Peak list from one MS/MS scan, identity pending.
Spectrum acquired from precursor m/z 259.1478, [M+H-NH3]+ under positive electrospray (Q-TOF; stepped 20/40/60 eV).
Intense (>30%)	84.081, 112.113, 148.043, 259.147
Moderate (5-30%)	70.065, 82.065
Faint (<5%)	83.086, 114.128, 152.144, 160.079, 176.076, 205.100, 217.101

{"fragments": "148.043 C5H10NO2S+, 112.113 C7H14N+, 84.081 C5H10N+, 82.065 C5H8N+, 70.065 C4H8N+", "diagnostic_ions": "84.081 = tetrahydropyridinium (piperidine type)", "formula": "C12H25N3O2S", "rdbe": "2", "smiles": "CCC1CCN(S(=O)(=O)N(C)C2CC(N)C2)CC1"}
